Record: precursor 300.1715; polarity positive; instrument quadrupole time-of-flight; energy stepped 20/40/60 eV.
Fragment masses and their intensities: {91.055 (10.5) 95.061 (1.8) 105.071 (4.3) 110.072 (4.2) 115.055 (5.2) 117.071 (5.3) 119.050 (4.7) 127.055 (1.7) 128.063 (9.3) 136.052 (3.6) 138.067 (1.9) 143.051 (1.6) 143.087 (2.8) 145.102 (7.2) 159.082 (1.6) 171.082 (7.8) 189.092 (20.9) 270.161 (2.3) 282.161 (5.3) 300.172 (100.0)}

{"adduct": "[M+H]+", "formula": "C17H21N3O2", "smiles": "Cc1n[nH]c(C)c1NC(=O)c1cccc(C2CCCOC2)c1", "name": "N-(3,5-dimethyl-1H-pyrazol-4-yl)-3-(oxan-3-yl)benzamide"}
